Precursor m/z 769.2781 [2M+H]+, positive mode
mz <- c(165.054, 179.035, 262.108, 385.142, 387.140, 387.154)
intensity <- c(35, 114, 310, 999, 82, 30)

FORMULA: C17H24N2O6S
FRAGMENTS: 385.142 C17H25N2O6S+, 262.108 C14H16NO4+, 165.054 C9H9O3+
NAME: 2-{3-[4-(N-methylethanesulfonamido)piperidine-1-carbonyl]phenoxy}acetic acid
SMILES: CCS(=O)(=O)N(C)C1CCN(C(=O)c2cccc(OCC(=O)O)c2)CC1
INSTRUMENT: Bruker timsTOF Pro 2
COLLISION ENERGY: 40 eV
CCS: 264.6
